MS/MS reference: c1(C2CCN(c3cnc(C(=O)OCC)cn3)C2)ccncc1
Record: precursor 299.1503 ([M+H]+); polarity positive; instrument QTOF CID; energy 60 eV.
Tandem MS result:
strong (>30%): 117.058 [C8H7N+] 130.066 [C9H8N+] 169.068
medium (5-30%): 92.050 [C6H6N+] 120.081 [C8H10N+] 132.081 [C9H10N+] 157.075
Ion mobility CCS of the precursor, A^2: 177.1
